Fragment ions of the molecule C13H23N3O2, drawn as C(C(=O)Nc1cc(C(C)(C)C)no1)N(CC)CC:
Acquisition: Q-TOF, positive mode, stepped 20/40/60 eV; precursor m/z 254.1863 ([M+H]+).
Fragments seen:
strong (>30%): 86.0966
medium (5-30%): 114.0914 131.1187 157.0980 198.1247 254.1872
weak (<5%): 113.1080 125.0351 132.1021
Collision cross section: 167.5
